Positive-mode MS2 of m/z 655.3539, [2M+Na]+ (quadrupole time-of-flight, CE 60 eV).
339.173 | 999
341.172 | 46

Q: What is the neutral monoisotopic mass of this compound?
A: 316.1821
Q: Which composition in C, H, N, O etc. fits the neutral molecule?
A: C15H28N2O3S
